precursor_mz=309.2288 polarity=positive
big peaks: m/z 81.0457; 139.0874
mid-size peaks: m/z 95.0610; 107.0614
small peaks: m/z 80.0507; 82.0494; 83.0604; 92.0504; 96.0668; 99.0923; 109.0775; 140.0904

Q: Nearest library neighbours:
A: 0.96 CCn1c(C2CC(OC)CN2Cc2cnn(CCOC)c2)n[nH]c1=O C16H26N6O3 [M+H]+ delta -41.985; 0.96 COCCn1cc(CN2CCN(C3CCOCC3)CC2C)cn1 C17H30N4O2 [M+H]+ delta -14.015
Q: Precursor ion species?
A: [M+H]+
Q: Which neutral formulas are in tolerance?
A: C16H28N4O2 (+1.0 ppm), C9H28N10S (-1.3 ppm), C14H33N2O3P (-4.4 ppm), C14H27F3N4 (+8.9 ppm); 12 CHNOPSFCl formulas within 10 ppm
Q: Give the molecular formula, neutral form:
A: C16H28N4O2
Q: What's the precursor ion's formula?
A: C16H29N4O2+
Q: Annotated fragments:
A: 139.0874 C7H11N2O+; 107.0614 C6H7N2+; 81.0457 C4H5N2+
Q: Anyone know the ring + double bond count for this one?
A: 5
Q: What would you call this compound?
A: 4-{[1-(2-methoxyethyl)-1H-pyrazol-4-yl]methyl}-3-(2-methylpropyl)-1,4-diazepan-2-one
Q: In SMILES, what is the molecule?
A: COCCn1cc(CN2CCCNC(=O)C2CC(C)C)cn1
Q: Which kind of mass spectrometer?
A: Bruker timsTOF Pro 2
Q: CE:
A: 60 eV
Q: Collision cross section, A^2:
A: 176.0
